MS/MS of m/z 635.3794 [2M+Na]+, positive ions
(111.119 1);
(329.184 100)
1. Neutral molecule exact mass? 306.1943
2. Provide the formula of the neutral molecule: C17H26N2O3
3. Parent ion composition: C34H52N4NaO6+
4. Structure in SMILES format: COCc1cc(C2CN(C(=O)C3CCCC(C)(C)C3)C2)no1
5. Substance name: 3-[1-(3,3-dimethylcyclohexanecarbonyl)azetidin-3-yl]-5-(methoxymethyl)-1,2-oxazole
6. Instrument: Bruker timsTOF Pro 2
7. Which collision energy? 60 eV
8. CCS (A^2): 259.9
